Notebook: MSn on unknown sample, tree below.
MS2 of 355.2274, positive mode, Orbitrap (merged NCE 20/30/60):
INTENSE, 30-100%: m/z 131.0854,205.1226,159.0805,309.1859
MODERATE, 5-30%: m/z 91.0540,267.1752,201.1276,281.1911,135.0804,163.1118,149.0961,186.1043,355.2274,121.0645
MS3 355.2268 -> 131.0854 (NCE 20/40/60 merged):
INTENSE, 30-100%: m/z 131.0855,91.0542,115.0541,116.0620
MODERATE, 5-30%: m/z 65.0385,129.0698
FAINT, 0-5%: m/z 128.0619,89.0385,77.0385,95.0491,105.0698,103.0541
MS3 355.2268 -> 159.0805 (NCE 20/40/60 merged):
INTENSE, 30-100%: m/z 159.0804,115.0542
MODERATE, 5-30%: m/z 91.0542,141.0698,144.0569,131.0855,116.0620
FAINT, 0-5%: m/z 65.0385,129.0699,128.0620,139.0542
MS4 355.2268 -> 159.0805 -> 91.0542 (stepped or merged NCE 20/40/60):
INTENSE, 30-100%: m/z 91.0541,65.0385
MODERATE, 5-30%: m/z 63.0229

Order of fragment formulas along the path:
C23H31O3+ -(C13H20O3)-> C10H11+
C23H31O3+ -(C12H20O2)-> C11H11O+ -(C4H4O)-> C7H7+
Precursor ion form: [M+H]+. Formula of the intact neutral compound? C23H30O3. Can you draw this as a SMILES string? C(=Cc1c(C)cc(OC)c(C)c1C)C(C)=CC=CC(C)=CC(=O)OCC. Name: etretinate.
